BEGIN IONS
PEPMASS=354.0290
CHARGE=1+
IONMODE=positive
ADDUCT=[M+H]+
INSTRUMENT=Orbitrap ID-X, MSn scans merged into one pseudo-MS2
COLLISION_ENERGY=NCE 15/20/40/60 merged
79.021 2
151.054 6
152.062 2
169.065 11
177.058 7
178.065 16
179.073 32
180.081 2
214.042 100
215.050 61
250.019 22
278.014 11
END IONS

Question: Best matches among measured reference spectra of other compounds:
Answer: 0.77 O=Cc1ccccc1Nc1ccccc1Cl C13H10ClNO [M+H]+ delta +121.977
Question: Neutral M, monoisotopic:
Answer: 353.0222
Question: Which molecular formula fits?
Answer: C16H13Cl2NO4
Question: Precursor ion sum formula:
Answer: C16H14Cl2NO4+
Question: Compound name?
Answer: Aceclofenac
Question: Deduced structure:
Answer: O=C(O)COC(=O)Cc1ccccc1Nc1c(Cl)cccc1Cl
